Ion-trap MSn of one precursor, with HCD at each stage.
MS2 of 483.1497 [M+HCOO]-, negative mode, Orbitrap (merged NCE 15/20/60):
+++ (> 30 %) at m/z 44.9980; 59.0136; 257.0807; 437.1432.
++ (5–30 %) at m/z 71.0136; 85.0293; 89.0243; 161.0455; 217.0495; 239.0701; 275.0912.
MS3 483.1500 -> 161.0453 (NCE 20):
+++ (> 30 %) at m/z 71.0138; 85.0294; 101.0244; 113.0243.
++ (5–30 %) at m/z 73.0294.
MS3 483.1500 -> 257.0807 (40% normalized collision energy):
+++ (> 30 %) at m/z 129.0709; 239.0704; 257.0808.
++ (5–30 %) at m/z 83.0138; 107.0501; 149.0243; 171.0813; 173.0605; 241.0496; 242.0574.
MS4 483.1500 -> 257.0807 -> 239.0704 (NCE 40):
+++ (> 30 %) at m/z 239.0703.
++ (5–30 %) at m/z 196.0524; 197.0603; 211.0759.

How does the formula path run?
C22H27O12- -(C16H18O7)-> C6H9O5-
C22H27O12- -(C7H14O8)-> C15H13O4- -(H2O)-> C15H11O3-
Deduce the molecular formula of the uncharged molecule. C21H26O10. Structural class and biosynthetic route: Polyketides > Chromanes > Chromones. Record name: Monnieriside g. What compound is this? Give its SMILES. Cc1cc(=O)c2c(O)c3c(cc2o1)OC(C(C)(C)OC1OC(CO)C(O)C(O)C1O)C3.
